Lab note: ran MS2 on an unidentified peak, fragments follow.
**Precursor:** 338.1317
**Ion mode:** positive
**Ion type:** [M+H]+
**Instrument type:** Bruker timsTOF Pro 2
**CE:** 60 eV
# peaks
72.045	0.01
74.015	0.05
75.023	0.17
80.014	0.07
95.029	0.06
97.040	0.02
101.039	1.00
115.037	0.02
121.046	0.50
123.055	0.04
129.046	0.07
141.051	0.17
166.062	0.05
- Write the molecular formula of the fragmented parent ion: C16H18F2N3O3+
- How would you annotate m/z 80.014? C4H2NO+
- Which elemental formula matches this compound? C16H17F2N3O3
- Translate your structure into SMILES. COCCn1nc(C(=O)NC(C)c2cc(F)ccc2F)ccc1=O
